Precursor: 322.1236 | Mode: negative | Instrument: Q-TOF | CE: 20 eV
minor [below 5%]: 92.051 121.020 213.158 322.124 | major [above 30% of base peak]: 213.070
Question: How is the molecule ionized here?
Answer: [M-H]-
Question: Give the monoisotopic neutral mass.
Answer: 323.1304
Question: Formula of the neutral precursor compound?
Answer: C15H21N3O3S
Question: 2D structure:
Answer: Cc1noc(C)c1CNc1ccc(S(=O)(=O)NC(C)C)cc1
